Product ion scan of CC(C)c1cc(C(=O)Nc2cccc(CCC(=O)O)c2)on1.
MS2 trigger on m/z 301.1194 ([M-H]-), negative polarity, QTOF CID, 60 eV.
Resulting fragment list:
102.0363:7 118.0658:100 131.0381:25 141.0451:11 142.0663:17 146.0609:54 186.0420:9 190.0516:5
CCS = 175.7
